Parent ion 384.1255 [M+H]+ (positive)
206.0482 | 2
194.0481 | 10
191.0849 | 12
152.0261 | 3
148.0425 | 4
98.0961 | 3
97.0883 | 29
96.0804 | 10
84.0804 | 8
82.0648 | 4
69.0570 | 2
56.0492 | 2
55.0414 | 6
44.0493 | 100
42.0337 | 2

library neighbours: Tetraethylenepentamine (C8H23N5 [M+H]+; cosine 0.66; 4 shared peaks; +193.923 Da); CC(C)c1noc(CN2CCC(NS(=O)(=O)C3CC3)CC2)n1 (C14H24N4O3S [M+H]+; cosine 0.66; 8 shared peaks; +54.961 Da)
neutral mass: 383.1183
formula: C16H22ClN5O2S
fragments: 191.0849 C7H15N2O2S+, 97.0883 C6H11N+, 44.0493 C2H6N+
smiles: CNS(=O)(=O)C1CCN(Cc2nnc(-c3ccc(Cl)cc3)n2C)CC1
instrument: Orbitrap ID-X
collision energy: NCE 60%
